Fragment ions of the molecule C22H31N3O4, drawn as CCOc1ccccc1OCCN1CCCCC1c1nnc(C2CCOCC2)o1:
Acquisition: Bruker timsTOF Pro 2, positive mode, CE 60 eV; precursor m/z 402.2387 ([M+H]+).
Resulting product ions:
strong (30-100%): 83.073 [C5H9N+] / 96.081 [C6H10N+] / 110.097 [C7H12N+] / 111.104 [C7H13N+]. medium (5-30%): 82.066 [C5H8N+] / 121.028 [C7H5O2+] / 137.060 [C8H9O2+] / 248.165 [C15H22NO2+].
